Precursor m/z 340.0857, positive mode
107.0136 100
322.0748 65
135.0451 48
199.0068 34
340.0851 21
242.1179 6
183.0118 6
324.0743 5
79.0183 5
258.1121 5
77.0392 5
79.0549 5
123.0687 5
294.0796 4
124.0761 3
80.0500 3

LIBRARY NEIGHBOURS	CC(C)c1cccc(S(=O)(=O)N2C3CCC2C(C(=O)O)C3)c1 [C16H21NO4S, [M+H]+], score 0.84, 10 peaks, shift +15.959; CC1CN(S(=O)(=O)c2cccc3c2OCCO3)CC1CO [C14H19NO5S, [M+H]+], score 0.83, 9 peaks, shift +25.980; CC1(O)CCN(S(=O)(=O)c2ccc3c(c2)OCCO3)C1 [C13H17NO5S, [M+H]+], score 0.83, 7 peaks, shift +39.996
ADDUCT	[M+H]+
CANDIDATE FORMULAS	C11H14ClN9S (+0.8 ppm), C15H17NO6S (+2.3 ppm), C7H20F2N5O2PS2 (+5.9 ppm), C21H10FN3O (-7.0 ppm); 90 CHNOPSFCl formulas within 10 ppm
FORMULA	C15H17NO6S
PRECURSOR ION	C15H18NO6S+
SMILES	O=C(O)C1CC2CCC1N2S(=O)(=O)c1cccc2c1OCCO2
INSTRUMENT	Bruker timsTOF Pro 2
COLLISION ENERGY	20/40/60 eV combined
CCS	165.4
